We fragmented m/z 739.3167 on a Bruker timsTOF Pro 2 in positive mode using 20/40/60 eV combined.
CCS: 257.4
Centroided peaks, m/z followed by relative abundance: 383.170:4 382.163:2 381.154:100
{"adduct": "[2M+Na]+", "formula": "C18H22N4O4"}
